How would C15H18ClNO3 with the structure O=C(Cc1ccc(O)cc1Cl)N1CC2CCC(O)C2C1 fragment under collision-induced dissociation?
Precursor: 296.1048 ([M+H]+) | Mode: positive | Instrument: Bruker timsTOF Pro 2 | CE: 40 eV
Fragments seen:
[79.055,3][C6H7+] [81.071,16][C6H9+] [93.071,2][C7H9+] [110.097,41][C7H12N+] [128.108,34][C7H14NO+] [141.011,100][C7H6ClO+]
